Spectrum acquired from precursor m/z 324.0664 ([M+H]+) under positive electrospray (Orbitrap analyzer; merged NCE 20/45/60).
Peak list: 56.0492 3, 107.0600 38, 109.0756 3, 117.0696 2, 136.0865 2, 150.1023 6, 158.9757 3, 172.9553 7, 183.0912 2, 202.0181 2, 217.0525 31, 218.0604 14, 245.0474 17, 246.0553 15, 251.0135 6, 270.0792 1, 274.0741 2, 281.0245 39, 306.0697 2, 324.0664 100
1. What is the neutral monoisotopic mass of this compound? 323.0592
2. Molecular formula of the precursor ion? C15H16Cl2N3O+
3. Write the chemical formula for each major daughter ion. 281.0245 C13H11Cl2N2O+; 245.0474 C13H10ClN2O+; 217.0525 C12H10ClN2+; 172.9553 C7H3Cl2O+; 107.0600 C6H7N2+
4. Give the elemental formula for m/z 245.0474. C13H10ClN2O+
5. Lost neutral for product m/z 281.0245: C2H5N
6. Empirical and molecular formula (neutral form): C15H15Cl2N3O
7. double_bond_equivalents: 9
8. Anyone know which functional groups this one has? ketone, benzene ring, imidazole, aryl chloride
9. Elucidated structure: Cc1cnc(C(=CN(C)C)C(=O)c2ccc(Cl)cc2Cl)[nH]1
